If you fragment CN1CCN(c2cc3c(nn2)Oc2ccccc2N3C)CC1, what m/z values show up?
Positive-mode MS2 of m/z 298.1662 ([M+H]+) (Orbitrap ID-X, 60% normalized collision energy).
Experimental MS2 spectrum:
42.0335 42
58.0646 30
81.0565 24
84.0802 82
107.0599 26
108.0676 46
212.0694 33
226.0847 999
227.0925 49
241.1083 186
252.1004 201
267.1239 49
